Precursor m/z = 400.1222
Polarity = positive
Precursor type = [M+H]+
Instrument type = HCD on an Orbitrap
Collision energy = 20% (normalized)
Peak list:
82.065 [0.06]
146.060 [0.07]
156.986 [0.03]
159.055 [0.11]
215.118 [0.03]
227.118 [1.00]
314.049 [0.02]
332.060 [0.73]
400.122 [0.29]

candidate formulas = C21H19ClFN3O2 (-0.1 ppm), C13H25F4NO4S2 (-3.0 ppm), C20H24Cl2FNO2 (-4.7 ppm); 78 CHNOPSFCl formulas within 5 ppm
formula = C21H19ClFN3O2
fragments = 332.060 C16H12ClFN3O2+; 227.118 C14H15N2O+; 159.055 C9H7N2O+
groups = amide; benzene ring; aryl fluoride; aryl chloride
smiles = N(Cc1nn(C2CCCC2)c(=O)c2ccccc12)C(=O)c1c(F)cccc1Cl
